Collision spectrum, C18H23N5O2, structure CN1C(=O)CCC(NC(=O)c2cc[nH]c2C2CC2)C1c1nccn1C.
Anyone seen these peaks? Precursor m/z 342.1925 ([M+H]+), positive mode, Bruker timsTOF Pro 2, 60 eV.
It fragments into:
178.0981 [2%] <C9H12N3O+> / 164.1191 [2%] <C9H14N3+> / 150.1030 [12%] <C8H12N3+> / 134.0606 [6%] <C8H8NO+> / 123.0921 [4%] <C7H11N2+> / 109.0767 [5%] <C6H9N2+> / 106.0657 [100%] <C7H8N+> / 105.0575 [5%] <C7H7N+> / 96.0686 [3%] <C5H8N2+> / 95.0609 [3%] <C5H7N2+> / 83.0614 [7%] <C4H7N2+> / 79.0551 [43%] / 77.0395 [29%] <C6H5+>
Ion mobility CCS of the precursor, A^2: 183.2
